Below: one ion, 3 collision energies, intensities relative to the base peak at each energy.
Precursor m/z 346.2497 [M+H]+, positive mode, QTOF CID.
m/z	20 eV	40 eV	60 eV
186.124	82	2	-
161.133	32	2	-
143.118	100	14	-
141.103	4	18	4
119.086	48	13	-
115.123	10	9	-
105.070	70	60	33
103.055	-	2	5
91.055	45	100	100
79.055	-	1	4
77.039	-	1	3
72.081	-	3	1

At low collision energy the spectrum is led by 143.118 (C7H15N2O+); at high energy, 91.055 (C7H7+) takes over.
Assigned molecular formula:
C20H31N3O2
Any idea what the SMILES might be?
CCC(CC)C(NC(=O)N1CCCN(CC)C(=O)C1)c1ccccc1
